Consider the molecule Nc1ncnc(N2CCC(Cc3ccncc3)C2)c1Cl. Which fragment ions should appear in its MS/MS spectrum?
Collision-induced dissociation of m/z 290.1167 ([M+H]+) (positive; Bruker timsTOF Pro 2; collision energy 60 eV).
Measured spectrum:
m/z        int        Ion
157.027    100        C5H6ClN4+
144.079    39
130.065    80         C9H8N+
118.065    31         C8H8N+
117.058    33         C8H7N+
100.991    43
91.054     25         C7H7+
CCS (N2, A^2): 162.3
